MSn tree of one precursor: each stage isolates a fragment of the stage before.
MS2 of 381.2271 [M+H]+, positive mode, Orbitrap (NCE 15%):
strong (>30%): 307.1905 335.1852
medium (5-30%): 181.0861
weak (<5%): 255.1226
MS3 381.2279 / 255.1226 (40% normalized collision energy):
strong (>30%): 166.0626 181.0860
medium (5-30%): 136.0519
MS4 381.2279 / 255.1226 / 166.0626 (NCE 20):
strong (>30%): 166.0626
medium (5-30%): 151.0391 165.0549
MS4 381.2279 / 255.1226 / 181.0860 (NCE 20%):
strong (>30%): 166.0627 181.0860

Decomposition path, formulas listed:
C21H33O6+, minus C8H14O gives C13H19O5+, minus C4H9O2 gives C9H10O3+
C21H33O6+, minus C8H14O gives C13H19O5+, minus C3H6O2 gives C10H13O3+
Question: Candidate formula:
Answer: C21H32O6
Question: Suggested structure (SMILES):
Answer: CCCCCCCC(=O)c1cc(OC)c(OC)c(OC)c1CC(=O)OCC
